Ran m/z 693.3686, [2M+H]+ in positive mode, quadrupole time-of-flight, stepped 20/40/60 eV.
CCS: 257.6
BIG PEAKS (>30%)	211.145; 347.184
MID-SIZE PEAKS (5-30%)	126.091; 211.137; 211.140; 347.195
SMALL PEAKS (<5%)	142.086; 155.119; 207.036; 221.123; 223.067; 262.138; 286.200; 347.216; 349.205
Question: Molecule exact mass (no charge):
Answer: 346.1805
Question: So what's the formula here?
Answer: C18H23FN4O2
Question: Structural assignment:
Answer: O=C(NC1CC1)C(O)C1CCN(Cc2nc3c(F)cccc3[nH]2)CC1
Question: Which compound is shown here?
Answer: N-cyclopropyl-2-{1-[(4-fluoro-1H-1,3-benzodiazol-2-yl)methyl]piperidin-4-yl}-2-hydroxyacetamide
